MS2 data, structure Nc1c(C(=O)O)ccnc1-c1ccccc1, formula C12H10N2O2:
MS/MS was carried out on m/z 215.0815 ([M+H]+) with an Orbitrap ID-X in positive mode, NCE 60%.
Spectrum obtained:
[197.0706; 7 (C12H9N2O+) / 171.0914; 16 (C11H11N2+) / 170.0597; 8 (C11H8NO+) / 169.0757; 100 (C11H9N2+) / 168.0679; 82 (C11H8N2+) / 155.0600; 27 / 154.0647; 34 (C11H8N+) / 146.0596; 7 / 145.0644; 47 / 144.0804; 16 / 143.0726; 8 / 142.0648; 60 / 140.0491; 7 / 128.0490; 6 / 127.0538; 43 / 117.0695; 13 / 116.0490; 5 / 115.0538; 92 / 93.0443; 51 (C5H5N2+) / 66.0335; 12]
